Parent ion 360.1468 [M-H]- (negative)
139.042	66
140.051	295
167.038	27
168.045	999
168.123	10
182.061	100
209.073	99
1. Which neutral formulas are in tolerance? C20H19N5O2 (+0.6 ppm), C14H24ClF4N3O (-0.9 ppm), C13H25F2NO8 (-2.1 ppm); 64 CHNOPSFCl formulas within 10 ppm
2. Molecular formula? C20H19N5O2
3. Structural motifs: amide; benzene ring; pyridine; pyrazole
4. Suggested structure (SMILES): Cc1noc2nc(-c3ccccc3)cc(C(=O)NCCCn3cccn3)c12
5. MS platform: Bruker timsTOF Pro 2
6. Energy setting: 40 eV
7. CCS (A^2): 190.3
